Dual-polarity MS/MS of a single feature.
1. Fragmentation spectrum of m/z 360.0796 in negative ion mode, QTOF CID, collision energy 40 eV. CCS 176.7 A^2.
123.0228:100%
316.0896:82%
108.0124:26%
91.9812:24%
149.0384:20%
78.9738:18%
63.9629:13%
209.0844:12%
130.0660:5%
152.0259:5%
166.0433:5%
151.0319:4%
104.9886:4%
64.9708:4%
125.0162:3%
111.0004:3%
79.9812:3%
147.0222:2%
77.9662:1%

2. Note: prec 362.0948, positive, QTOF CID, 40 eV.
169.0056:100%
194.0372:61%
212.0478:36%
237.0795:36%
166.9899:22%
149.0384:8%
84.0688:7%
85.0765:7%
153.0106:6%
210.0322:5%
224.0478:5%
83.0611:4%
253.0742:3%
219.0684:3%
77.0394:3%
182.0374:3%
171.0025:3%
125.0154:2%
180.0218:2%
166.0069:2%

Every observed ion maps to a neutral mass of 361.0869 from 360.0796 as [M-H]-; 361.0875 from 362.0948 as [M+H]+.
Give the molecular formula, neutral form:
C14H20ClN3O4S
Major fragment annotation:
from the [M-H]- precursor, 316.0896 C13H19ClN3O2S-; 149.0384 C4H9N2O2S-; 123.0228 C2H7N2O2S-; 108.0124 C2H6NO2S-; 91.9812 CH2NO2S-
Write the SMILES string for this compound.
Clc1cccc(C(=O)O)c1CN1CCN(S(=O)(=O)N(C)C)CC1
